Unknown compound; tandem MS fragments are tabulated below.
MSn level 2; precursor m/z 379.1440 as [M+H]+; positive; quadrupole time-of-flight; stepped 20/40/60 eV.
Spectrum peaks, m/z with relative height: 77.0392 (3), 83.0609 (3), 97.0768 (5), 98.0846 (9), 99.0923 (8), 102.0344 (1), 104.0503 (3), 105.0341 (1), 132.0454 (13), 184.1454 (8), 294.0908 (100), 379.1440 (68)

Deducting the [M+H]+ adduct from the precursor gives 379.1440 - 1.0073 = 378.1367 Da.
At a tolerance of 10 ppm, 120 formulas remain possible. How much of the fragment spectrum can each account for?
C17H19F5N2O2 +0.1 ppm, 100%
C10H22N10O2S2 -0.4 ppm, 100%
C17H22N4O4S +1.4 ppm, 100%
Tie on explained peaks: C17H22N4O4S vs C17H19F5N2O2. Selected C17H22N4O4S at +1.4 ppm, RDBE 9.
Main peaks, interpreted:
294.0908 C13H16N3O3S+, loss of C4H7NO
184.1454 C9H18N3O+, loss of C8H5NO3S
132.0454 C8H6NO+, loss of C9H17N3O3S
104.0503 C7H6N+, loss of C10H17N3O4S
99.0923 C5H11N2+, loss of C12H12N2O4S
98.0846 C5H10N2+, loss of C12H13N2O4S
97.0768 C5H9N2+, loss of C12H14N2O4S
77.0392 C6H5+, loss of C11H18N4O4S; phenyl
Each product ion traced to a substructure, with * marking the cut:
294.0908 *CN1CCN(S(=O)(=O)Cc2noc3ccccc23)CC1
184.1454 *N1CCN(CC(=O)NC2CC2)CC1
132.0454 *Cc1noc2ccccc12
99.0923 *CN1CCN(*)CC1
Annotation: O=C(CN1CCN(S(=O)(=O)Cc2noc3ccccc23)CC1)NC1CC1, C17H22N4O4S
